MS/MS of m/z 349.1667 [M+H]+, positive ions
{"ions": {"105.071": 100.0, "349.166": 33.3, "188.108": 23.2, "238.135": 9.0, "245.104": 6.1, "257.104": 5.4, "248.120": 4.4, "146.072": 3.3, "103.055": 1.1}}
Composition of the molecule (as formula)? C20H20N4O2
Write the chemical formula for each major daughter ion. 257.104 C13H13N4O2+, 245.104 C12H13N4O2+, 188.108 C12H14NO+, 146.072 C8H8N3+, 105.071 C8H9+
Output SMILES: Cc1ccc(CN2C(=O)CCC2C(=O)Nc2cccc3cn[nH]c23)cc1
Instrument: Bruker timsTOF Pro 2
Energy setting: 20 eV
CCS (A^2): 180.8
